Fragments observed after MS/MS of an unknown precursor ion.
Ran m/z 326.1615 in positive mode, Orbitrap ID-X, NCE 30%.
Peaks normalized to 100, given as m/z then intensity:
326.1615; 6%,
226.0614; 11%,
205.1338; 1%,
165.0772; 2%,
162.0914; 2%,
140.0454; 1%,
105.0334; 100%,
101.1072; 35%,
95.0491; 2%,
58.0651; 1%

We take [M+H]+, so the intact neutral weighs 326.1615 - 1.0073 = 325.1542 Da.
Accurate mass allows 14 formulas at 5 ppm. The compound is C17H19N5O2 (+1.1 ppm, 11 rings plus double bonds).
Interpreting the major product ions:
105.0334 C7H5O+, loss of C10H15N5O; benzoyl
101.1072 C5H13N2+, loss of C12H7N3O2
Q: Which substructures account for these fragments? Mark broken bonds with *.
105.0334 *C(=O)c1ccccc1
101.1072 *N1CCCN(*)CC1
Formula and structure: C17H19N5O2; Nc1nccnc1C(=O)N1CCCN(C(=O)c2ccccc2)CC1
